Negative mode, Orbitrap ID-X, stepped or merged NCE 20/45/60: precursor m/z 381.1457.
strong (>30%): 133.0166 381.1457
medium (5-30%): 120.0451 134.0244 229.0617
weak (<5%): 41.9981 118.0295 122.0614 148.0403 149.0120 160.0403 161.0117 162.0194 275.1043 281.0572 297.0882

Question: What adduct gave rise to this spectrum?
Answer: [M-H]-
Question: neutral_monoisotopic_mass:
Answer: 382.1529
Question: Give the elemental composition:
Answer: C21H22N2O5
Question: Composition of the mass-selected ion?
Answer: C21H21N2O5-
Question: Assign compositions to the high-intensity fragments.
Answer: 134.0244 C7H4NO2-; 133.0166 C7H3NO2-; 120.0451 C7H6NO-
Question: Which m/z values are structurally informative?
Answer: 41.9981 = cyanate
Question: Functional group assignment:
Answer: amide, methoxy, benzene ring
Question: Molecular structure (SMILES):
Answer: COc1ccccc1CN(CC1CCCO1)C(=O)c1cccc2[nH]c(=O)oc12
